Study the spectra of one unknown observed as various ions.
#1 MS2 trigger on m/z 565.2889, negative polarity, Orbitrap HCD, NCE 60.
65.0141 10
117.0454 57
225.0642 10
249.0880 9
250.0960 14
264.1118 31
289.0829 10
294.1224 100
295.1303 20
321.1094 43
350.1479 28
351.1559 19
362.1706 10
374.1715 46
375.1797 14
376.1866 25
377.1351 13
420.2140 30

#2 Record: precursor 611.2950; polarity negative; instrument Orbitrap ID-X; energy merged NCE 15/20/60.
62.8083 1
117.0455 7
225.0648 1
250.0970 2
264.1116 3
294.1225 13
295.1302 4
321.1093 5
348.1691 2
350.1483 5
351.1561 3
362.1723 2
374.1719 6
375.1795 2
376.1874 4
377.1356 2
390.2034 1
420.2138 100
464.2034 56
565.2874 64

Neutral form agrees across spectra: 566.2962 from 565.2889 as [M-H]-, 566.2968 from 611.2950 as [M+HCOO]-.
FORMULA	C28H38N8O5
FRAGMENTS	from the [M-H]- precursor, 420.2140 C22H26N7O2-; 377.1351 C19H17N6O3-; 351.1559 C18H19N6O2-; 321.1094 C16H13N6O2-; 117.0454 C7H5N2-
SMILES	CC1CN(C(=O)Nc2ccc(-c3nc(N4CCOCC4)c4cnn(CCCCCCC(=O)NO)c4n3)cc2)CCO1
NAME	HDACs/mTOR Inhibitor 1
